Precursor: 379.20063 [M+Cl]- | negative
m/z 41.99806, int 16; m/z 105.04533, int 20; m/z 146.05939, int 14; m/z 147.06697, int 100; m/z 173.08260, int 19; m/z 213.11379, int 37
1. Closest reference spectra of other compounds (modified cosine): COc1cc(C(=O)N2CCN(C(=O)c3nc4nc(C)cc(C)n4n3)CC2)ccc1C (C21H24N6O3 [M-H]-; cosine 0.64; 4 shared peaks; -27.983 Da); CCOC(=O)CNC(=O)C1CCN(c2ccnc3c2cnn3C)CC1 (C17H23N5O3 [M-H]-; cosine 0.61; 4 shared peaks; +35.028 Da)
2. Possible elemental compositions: C18H28N6O (-3.6 ppm), C20H31F3O (-4.3 ppm), C10H30ClFN10 (-4.4 ppm); 10 CHNOPSFCl formulas within 5 ppm
3. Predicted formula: C18H28N6O
4. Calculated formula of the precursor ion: C18H28ClN6O-
5. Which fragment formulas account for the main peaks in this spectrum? 213.11379 C12H13N4-, 147.06697 C7H7N4-, 105.04533 C6H5N2-
6. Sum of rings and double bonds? 8
7. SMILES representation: CCN(CC)CC(=O)NCC1CC(Nc2ncnc3cc(C)[nH]c23)C1
8. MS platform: Orbitrap ID-X
9. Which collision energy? 60% (normalized)
